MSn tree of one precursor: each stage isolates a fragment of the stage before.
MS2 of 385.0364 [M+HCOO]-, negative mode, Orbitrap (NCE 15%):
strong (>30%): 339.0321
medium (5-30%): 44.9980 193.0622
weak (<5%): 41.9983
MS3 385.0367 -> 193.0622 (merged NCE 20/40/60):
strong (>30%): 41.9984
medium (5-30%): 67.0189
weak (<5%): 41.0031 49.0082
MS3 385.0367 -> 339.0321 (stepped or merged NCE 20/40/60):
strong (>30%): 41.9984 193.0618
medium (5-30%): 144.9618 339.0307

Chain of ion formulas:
C16H15Cl2N2O5- -(C7H6Cl2O2)-> C9H9N2O3-
C16H15Cl2N2O5- -(CH2O2)-> C15H13Cl2N2O3-
FORMULA	C15H14Cl2N2O3
SMILES	O=C(NCCCNC(=O)c1cc(Cl)ccc1Cl)c1ccco1
